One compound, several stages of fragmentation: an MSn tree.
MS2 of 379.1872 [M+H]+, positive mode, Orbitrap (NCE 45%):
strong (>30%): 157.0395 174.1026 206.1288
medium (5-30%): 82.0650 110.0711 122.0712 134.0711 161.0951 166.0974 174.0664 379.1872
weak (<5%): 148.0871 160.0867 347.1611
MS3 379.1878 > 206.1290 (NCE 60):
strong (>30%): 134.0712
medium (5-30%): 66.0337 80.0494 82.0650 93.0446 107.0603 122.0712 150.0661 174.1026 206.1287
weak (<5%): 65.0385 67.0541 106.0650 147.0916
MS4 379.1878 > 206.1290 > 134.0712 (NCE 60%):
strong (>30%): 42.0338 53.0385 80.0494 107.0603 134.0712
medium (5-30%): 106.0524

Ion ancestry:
C20H23N6O2+ -(C9H7N3O)-> C11H16N3O+ -(C4H8O)-> C7H8N3+
So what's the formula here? C20H22N6O2
What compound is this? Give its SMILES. COC1CC(CNC(=O)c2cnc3cnccc3c2)N(c2cc(C)ncn2)C1
